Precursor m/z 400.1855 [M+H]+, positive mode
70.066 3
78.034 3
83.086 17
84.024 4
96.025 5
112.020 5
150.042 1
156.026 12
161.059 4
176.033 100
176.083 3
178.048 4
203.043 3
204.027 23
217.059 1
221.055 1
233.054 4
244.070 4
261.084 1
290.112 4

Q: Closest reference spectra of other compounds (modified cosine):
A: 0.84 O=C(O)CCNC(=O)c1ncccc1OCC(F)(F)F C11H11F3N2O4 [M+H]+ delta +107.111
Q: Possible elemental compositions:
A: C14H22FN9O4 (+0.9 ppm), C19H24F3N3O3 (+3.1 ppm), C23H27FNO2P (+4.7 ppm); 91 CHNOPSFCl formulas within 10 ppm
Q: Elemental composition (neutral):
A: C19H24F3N3O3
Q: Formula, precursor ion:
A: C19H25F3N3O3+
Q: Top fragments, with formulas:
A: 290.112 C12H15F3N3O2+; 244.070 C10H9F3N3O+; 233.054 C9H8F3N2O2+; 204.027 C8H5F3NO2+; 178.048 C7H7F3NO+; 176.033 C7H5F3NO+; 156.026 C7H4F2NO+; 83.086 C6H11+
Q: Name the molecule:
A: N-(1-cyclohexanecarbonylpyrrolidin-3-yl)-3-(2,2,2-trifluoroethoxy)pyridine-2-carboxamide
Q: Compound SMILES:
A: O=C(NC1CCN(C(=O)C2CCCCC2)C1)c1ncccc1OCC(F)(F)F
Q: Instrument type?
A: Bruker timsTOF Pro 2
Q: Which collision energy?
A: 60 eV
Q: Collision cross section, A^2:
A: 188.3
